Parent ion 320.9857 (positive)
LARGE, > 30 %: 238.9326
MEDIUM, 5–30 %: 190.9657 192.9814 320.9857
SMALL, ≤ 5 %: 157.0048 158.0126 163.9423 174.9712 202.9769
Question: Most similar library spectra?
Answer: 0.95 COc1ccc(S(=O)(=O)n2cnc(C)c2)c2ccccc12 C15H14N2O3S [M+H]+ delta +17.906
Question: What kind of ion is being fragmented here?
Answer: [M+H]+
Question: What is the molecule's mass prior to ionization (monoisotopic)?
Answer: 319.9789
Question: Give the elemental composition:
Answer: C11H10Cl2N2O3S
Question: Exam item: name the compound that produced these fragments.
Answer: 1-(2,5-dichloro-4-methoxybenzenesulfonyl)-3-methyl-1H-pyrazole
Question: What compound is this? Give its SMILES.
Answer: COc1cc(Cl)c(S(=O)(=O)n2ccc(C)n2)cc1Cl
Question: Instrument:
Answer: Orbitrap ID-X
Question: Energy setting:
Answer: NCE 20%
